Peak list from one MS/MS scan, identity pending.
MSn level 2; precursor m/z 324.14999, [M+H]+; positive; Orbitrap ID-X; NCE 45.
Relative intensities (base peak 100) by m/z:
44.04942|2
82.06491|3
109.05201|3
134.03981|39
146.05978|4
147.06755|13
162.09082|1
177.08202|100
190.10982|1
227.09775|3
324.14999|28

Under [M+H]+, neutral M equals 324.14999 - 1.0073 = 323.1427 Da.
Q: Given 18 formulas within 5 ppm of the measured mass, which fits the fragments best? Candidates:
C9H16F3N9O -0.9 ppm, 75%
C19H18FN3O -2.1 ppm, 100%
C12H15F2N9 +2.7 ppm, 87%
Checked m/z 147.06755 again - fits C9H9NO+ under C19H18FN3O, nothing fits under C12H15F2N9.
Looks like C19H18FN3O is the answer: fragments fit, -2.1 ppm, RDBE 12.
Reading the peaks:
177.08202 C10H10FN2+, loss of C9H9NO
147.06755 C9H9NO+, loss of C10H10FN2
146.05978 C9H8NO+, loss of C10H11FN2
134.03981 C8H5FN+, loss of C11H14N2O
Proposed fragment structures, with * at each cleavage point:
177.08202 *CN(C*)Cc1ccc(C#N)cc1F
147.06755 *C1CC(*)c2cccc(=O)n2C1
146.05978 *C1CC(*)c2cccc(=O)n2C1
134.03981 *Cc1ccc(C#N)cc1F
Answer: C19H18FN3O, N#Cc1ccc(CN2CC3CC(C2)c2cccc(=O)n2C3)c(F)c1
